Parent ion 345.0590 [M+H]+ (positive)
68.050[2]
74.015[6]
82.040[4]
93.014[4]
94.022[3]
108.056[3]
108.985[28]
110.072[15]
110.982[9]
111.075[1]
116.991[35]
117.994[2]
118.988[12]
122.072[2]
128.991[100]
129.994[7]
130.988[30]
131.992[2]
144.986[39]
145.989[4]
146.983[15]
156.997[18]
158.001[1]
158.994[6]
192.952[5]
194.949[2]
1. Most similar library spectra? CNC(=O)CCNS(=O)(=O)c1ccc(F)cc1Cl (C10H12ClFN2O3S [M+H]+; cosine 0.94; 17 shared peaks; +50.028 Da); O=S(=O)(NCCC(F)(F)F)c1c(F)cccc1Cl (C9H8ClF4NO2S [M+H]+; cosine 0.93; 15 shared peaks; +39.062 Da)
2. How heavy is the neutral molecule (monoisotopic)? 344.0510
3. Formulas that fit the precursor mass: C12H13ClN4O6 (-1.9 ppm), C13H14ClFN4O2S (+2.1 ppm), C15H13N4O2PS (+5.9 ppm), C18H10F2O5 (+6.1 ppm), C18H14ClFN2S (-9.6 ppm); 126 CHNOPSFCl formulas within 10 ppm
4. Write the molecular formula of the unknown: C13H14ClFN4O2S
5. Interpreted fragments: 192.952 C6H3ClFO2S+, 128.991 C6H3ClF+, 110.072 C5H8N3+, 93.014 C6H2F+, 82.040 C3H4N3+
6. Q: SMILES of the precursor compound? O=S(=O)(NCCn1cnnc1C1CC1)c1c(F)cccc1Cl
7. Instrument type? Bruker timsTOF Pro 2
8. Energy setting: 60 eV
9. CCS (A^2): 169.8
